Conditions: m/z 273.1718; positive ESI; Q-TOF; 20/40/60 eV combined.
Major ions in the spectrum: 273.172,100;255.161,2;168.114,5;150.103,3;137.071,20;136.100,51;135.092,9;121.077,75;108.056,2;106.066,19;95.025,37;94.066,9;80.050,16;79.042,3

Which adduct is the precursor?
[M+H]+
Molecular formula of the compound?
C15H20N4O
Propose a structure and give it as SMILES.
CC(c1ccncc1)N(C)C(=O)c1ccn(C(C)C)n1
Chemical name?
N-methyl-1-(propan-2-yl)-N-[1-(pyridin-4-yl)ethyl]-1H-pyrazole-3-carboxamide
